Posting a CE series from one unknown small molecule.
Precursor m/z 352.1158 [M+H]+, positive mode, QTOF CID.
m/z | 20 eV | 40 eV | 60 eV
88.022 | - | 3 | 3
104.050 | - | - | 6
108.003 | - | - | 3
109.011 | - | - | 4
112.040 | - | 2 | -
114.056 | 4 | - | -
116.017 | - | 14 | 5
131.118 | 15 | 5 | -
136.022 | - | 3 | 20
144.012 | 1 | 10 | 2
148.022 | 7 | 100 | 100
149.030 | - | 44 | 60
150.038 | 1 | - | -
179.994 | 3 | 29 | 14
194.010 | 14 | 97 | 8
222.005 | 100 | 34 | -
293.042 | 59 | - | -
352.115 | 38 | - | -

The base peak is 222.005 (C10H8NOS2+) when the collision energy is low and 148.022 (C8H6NS+) when it is high.
{"fragments": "293.042 C13H13N2O2S2+, 222.005 C10H8NOS2+, 194.010 C9H8NS2+, 179.994 C8H6NS2+, 149.030 C8H7NS+, 148.022 C8H6NS+, 144.012 C5H6NO2S+, 136.022 C7H6NS+", "formula": "C16H21N3O2S2", "smiles": "CC(C)NC(=O)CN(C)C(=O)CSCc1nc2ccccc2s1"}
